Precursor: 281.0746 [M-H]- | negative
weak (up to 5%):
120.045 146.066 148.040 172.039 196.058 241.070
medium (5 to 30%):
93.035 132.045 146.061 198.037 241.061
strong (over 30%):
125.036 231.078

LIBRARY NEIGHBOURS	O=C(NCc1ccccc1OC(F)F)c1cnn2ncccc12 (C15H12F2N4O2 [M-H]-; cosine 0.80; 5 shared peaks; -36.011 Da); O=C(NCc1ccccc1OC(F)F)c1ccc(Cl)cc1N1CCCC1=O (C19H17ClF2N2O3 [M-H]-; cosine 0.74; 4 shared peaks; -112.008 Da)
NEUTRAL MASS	282.0816
CANDIDATE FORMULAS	C14H16FO3P (-0.8 ppm), C13H12F2N2O3 (+1.0 ppm), C10H17Cl2FN4 (+1.6 ppm), C10H16ClF5O (+3.2 ppm), C14H19O2PS (-8.7 ppm); 36 CHNOPSFCl formulas within 10 ppm
FORMULA	C13H12F2N2O3
RDBE	8
SMILES	C(NC(=O)c1cc(C)no1)c1ccccc1OC(F)F
INSTRUMENT	Bruker timsTOF Pro 2
COLLISION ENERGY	20/40/60 eV combined
CCS	160.8
